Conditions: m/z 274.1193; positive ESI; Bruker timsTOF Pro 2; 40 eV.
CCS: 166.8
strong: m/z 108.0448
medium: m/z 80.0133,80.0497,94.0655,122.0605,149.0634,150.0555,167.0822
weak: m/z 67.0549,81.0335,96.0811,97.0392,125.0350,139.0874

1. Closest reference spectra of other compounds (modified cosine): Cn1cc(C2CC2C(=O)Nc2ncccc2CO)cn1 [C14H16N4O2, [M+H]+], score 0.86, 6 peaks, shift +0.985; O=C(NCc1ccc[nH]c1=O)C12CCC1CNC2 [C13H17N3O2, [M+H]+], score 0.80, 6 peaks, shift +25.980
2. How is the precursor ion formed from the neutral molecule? [M+H]+
3. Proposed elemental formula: C14H15N3O3
4. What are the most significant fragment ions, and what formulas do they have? 167.0822 C8H11N2O2+, 122.0605 C7H8NO+, 108.0448 C6H6NO+, 80.0497 C5H6N+, 80.0133 C4H2NO+
5. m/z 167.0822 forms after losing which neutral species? C6H5NO
6. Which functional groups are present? amide; pyridine
7. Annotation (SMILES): O=C(NCc1ncccc1O)c1onc2c1CCCC2
